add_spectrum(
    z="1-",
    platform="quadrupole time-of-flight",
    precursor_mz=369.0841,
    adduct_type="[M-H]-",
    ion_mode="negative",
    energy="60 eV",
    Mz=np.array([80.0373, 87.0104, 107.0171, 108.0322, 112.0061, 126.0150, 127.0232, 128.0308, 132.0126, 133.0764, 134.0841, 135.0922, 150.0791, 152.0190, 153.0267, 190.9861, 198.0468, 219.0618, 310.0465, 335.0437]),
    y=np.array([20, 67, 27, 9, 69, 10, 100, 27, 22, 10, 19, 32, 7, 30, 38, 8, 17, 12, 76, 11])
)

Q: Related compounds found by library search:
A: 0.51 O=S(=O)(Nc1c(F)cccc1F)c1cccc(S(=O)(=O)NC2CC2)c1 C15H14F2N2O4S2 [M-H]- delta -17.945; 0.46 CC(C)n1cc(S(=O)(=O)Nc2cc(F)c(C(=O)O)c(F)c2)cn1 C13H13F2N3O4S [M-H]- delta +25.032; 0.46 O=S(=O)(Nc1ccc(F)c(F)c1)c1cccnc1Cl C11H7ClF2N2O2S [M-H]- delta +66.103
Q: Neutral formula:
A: C15H16F2N4O3S
Q: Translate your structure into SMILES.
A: CC1CCCc2nc(S(=O)(=O)Nc3cc(F)c(F)cc3C(N)=O)cn21
